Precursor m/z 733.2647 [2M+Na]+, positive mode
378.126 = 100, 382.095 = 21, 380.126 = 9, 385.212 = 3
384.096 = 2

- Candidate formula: C16H22FN3O3S
- MS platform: Bruker timsTOF Pro 2
- Which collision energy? 40 eV
- Collision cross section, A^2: 259.4
